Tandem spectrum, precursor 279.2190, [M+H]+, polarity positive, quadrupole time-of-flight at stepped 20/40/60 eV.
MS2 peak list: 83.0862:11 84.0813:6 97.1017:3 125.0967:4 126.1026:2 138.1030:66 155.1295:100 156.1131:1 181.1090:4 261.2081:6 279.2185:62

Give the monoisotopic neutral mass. 278.2107
Precursor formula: C15H27N4O+
Which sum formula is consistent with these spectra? C15H26N4O
Rings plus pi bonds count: 5
Annotation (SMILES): CC(C)(C)c1nc(CNC(=O)CC(C)(C)C2CC2)n[nH]1
